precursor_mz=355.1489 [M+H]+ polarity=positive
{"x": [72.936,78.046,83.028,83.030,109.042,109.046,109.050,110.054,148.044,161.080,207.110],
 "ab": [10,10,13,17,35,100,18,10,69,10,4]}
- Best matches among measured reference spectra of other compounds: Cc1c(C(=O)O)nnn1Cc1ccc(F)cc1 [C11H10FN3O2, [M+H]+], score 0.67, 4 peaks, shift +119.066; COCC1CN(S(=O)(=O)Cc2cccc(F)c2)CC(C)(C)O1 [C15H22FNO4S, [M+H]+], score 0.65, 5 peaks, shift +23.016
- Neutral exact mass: 354.1413
- Formulas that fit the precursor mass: C17H23FN2O3S (+0.8 ppm), C19H27ClO2S (-1.1 ppm), C20H19F5 (+2.6 ppm), C12H27ClN6S2 (-3.1 ppm), C12H23F5N2O2S (+4.5 ppm); 74 CHNOPSFCl formulas within 10 ppm
- Provide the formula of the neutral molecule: C17H23FN2O3S
- Rings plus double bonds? 7
- Functional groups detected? amide, sulfone, tertiary amine, benzene ring, aryl fluoride
- Output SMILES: O=C(CN1CCS(=O)(=O)CC1)NC1(c2ccc(F)cc2)CCCC1
- MS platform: Bruker timsTOF Pro 2
- Which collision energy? 60 eV
- CCS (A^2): 189.0
